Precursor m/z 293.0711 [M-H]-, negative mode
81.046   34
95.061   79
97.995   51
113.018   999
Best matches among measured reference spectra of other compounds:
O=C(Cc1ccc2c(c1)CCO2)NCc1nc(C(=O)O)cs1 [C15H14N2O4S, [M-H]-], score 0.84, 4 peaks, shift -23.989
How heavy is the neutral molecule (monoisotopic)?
294.0787
Anyone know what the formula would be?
C12H14N4O3S
Which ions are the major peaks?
113.018 C4H5N2S-, 95.061 C5H7N2-, 81.046 C4H5N2-
Functional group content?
carboxylic acid; amide; pyrazole; thiazole
Which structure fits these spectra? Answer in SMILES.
Cc1cc(C)n(CC(=O)NCc2nc(C(=O)O)cs2)n1
Which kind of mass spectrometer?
Bruker timsTOF Pro 2
Energy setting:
40 eV
CCS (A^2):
168.0
